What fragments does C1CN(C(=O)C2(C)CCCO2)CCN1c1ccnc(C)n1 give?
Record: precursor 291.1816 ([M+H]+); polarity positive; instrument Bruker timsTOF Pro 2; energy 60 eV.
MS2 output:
136.087 = 100.0
94.053 = 80.3
123.079 = 63.3
95.060 = 61.3
122.071 = 41.8
109.076 = 39.7
98.060 = 39.3
85.065 = 27.3
110.072 = 25.9
69.045 = 24.8
150.103 = 22.1
108.069 = 18.0
177.114 = 14.5
93.045 = 13.0
70.065 = 11.6
68.050 = 9.6
82.052 = 9.0
179.129 = 8.8
109.064 = 7.6
81.045 = 7.1
